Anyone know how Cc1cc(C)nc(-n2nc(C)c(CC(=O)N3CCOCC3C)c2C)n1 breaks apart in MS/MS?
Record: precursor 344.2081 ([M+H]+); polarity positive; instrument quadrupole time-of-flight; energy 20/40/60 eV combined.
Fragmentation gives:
107.0610	37
133.0766	30
134.0787	26
160.0878	25
174.1035	258
175.1106	130
188.1194	44
198.1035	31
201.1144	39
215.1302	607
243.1249	103
344.2097	999
Ion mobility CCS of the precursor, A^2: 189.7
